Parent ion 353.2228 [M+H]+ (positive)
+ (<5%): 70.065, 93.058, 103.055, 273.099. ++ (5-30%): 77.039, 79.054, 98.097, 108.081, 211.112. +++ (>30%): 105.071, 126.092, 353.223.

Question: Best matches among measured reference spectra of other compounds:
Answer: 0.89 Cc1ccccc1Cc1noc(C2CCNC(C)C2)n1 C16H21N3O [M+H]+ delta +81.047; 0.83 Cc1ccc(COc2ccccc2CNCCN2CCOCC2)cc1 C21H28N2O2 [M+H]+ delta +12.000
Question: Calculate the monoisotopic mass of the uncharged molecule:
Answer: 352.2151
Question: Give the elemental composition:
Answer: C22H28N2O2
Question: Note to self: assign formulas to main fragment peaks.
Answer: 211.112 C15H15O+; 126.092 C7H12NO+; 108.081 C7H10N+; 105.071 C8H9+; 103.055 C8H7+; 98.097 C6H12N+; 79.054 C6H7+; 77.039 C6H5+
Question: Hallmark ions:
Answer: 77.039 = phenyl
Question: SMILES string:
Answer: Cc1cccc(COc2ccc(CNC(=O)C3CCN(C)CC3)cc2)c1
Question: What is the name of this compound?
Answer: 1-methyl-N-({4-[(3-methylphenyl)methoxy]phenyl}methyl)piperidine-4-carboxamide
Question: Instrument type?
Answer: Bruker timsTOF Pro 2
Question: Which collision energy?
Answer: 20/40/60 eV combined
Question: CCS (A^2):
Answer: 196.7
